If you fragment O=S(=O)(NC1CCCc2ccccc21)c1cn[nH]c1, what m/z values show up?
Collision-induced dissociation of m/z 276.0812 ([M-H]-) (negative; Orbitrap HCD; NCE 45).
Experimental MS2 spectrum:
["276.080","0.02" "144.995","0.02" "129.984","0.22" "82.017","0.06" "81.033","0.06" "67.030","1.00" "66.022","0.03" "63.962","0.03"]
